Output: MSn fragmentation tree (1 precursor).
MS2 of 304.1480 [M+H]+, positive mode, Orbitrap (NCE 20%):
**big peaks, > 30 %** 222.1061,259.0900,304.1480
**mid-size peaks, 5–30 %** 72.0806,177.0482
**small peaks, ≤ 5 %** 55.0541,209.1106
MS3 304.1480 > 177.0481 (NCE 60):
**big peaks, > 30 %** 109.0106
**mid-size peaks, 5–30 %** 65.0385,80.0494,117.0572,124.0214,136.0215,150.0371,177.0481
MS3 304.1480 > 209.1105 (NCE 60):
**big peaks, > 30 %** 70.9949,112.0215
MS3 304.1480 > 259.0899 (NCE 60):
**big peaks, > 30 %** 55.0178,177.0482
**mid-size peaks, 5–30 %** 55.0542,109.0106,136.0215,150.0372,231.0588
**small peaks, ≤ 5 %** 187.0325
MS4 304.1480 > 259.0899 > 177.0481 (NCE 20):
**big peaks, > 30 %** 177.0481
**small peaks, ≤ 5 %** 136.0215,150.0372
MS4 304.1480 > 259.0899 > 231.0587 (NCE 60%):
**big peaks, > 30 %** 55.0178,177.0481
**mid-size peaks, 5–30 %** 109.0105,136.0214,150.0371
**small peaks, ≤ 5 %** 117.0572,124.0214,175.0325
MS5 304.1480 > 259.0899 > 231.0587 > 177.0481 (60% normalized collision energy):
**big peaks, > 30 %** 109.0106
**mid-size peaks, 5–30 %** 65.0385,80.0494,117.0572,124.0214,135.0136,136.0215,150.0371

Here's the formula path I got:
C16H22N3OS+ -(C7H13NO)-> C9H9N2S+
C16H22N3OS+ -(C2H7N)-> C14H15N2OS+ -(C5H6O)-> C9H9N2S+
C16H22N3OS+ -(C2H7N)-> C14H15N2OS+ -(C2H4)-> C12H11N2OS+ -(C3H2O)-> C9H9N2S+
Formula: C16H21N3OS
Smiles: CN(C)CCN(C(=O)C1CCC1)c1nc2ccccc2s1
